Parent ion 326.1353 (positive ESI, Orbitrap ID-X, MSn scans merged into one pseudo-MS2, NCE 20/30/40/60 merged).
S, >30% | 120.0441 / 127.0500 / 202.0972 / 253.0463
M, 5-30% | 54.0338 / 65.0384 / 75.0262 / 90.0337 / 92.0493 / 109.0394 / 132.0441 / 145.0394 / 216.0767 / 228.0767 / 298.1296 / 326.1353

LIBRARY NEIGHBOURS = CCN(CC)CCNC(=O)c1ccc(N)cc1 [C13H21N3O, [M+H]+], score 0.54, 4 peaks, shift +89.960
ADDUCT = [M+H]+
NEUTRAL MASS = 325.1287
CANDIDATE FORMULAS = C12H19ClF3N5 (-0.3 ppm), C15H15N7O2 (-2.2 ppm), C12H21F2N3O3S (+2.6 ppm); 23 CHNOPSFCl formulas within 5 ppm
FORMULA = C15H15N7O2
FRAGMENTS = 228.0767 C12H10N3O2+; 216.0767 C11H10N3O2+; 202.0972 C11H12N3O+; 120.0441 C7H6NO+; 109.0394 C5H5N2O+; 92.0493 C6H6N+; 90.0337 C6H4N+; 54.0338 C3H4N+
SMILES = Cn1ccnc1C(=O)c1ccc(NC(=O)CCn2cnnn2)cc1
